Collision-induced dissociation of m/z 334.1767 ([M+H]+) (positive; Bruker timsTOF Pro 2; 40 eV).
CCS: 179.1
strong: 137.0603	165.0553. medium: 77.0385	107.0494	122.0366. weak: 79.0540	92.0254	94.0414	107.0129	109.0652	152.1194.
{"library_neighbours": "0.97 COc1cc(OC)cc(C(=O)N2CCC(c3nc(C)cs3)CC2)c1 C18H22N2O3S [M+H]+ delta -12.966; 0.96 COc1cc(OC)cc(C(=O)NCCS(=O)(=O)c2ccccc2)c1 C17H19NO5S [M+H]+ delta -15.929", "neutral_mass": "333.1689", "candidate_formulas": "C17H23N3O4 (+1.7 ppm), C16H28ClNO4 (-3.8 ppm), C11H24N7O3P (+4.8 ppm), C15H20FN7O (-5.7 ppm), C14H24F5NO2 (-9.9 ppm); 32 CHNOPSFCl formulas within 10 ppm", "formula": "C17H23N3O4", "fragments": "165.0553 C9H9O3+; 137.0603 C8H9O2+; 107.0494 C7H7O+", "smiles": "COc1cc(OC)cc(C(=O)N2CCCC(N3CCNC3=O)C2)c1", "name": "1-[1-(3,5-dimethoxybenzoyl)piperidin-3-yl]imidazolidin-2-one"}
